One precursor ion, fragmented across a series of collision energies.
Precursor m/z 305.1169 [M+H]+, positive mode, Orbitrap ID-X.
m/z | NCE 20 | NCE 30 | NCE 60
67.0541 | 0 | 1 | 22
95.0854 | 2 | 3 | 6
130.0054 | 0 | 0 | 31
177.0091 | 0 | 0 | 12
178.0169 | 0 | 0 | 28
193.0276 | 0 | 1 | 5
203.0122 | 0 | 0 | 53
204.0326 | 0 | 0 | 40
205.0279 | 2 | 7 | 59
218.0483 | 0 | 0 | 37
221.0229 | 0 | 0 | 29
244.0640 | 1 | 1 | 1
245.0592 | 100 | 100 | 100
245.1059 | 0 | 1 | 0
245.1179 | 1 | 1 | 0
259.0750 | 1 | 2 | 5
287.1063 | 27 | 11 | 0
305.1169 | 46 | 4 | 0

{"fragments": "287.1063 C15H16ClN4+; 245.0592 C12H10ClN4+; 218.0483 C11H9ClN3+; 205.0279 C9H6ClN4+; 204.0326 C10H7ClN3+; 203.0122 C9H4ClN4+; 178.0169 C8H5ClN3+; 67.0541 C5H7+", "formula": "C15H17ClN4O", "smiles": "c12cc(Cl)ccn1c(C#N)c(N1CCCC1CC(C)O)n2", "name": "7-chloro-2-[2-(2-hydroxypropyl)pyrrolidin-1-yl]imidazo[1,2-a]pyridine-3-carbonitrile"}
